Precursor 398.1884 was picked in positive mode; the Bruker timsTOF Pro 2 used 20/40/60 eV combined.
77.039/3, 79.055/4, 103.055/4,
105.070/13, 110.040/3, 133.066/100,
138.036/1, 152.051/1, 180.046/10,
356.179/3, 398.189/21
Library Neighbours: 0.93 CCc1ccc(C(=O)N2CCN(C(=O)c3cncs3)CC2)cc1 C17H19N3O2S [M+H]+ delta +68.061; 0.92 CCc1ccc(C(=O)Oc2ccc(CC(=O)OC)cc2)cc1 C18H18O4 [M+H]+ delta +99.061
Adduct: [M+H]+
Candidate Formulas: C21H29ClFNO3 (-2.2 ppm), C22H24FN3O3 (+2.4 ppm), C16H33Cl2N5S (-5.7 ppm); 85 CHNOPSFCl formulas within 10 ppm
Formula: C22H24FN3O3
Precursor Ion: C22H25FN3O3+
Fragments: 180.046 C9H7FNO2+; 105.070 C8H9+; 103.055 C8H7+; 79.055 C6H7+; 77.039 C6H5+
Groups: amide, benzene ring, piperazine, aryl fluoride
Smiles: CCc1ccc(C(=O)N2CCN(C(=O)c3cc(NC(C)=O)ccc3F)CC2)cc1
Name: N-{3-[4-(4-ethylbenzoyl)piperazine-1-carbonyl]-4-fluorophenyl}acetamide
